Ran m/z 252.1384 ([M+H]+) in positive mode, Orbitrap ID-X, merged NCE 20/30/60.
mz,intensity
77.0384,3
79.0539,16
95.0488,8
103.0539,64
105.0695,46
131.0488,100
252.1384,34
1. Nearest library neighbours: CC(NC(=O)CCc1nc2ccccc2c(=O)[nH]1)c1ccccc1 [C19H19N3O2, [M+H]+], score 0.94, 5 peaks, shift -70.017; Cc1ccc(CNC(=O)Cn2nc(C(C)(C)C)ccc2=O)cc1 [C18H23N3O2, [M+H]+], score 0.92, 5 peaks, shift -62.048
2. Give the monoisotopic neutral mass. 251.1310
3. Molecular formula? C17H17NO
4. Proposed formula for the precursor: C17H18NO+
5. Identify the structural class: Phenylpropanoids and polyketides > Cinnamic acids and derivatives > Cinnamic acid amides
6. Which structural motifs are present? amide; benzene ring
7. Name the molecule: N-Phenethylcinnamamide
8. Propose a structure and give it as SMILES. O=C(C=Cc1ccccc1)NCCc1ccccc1
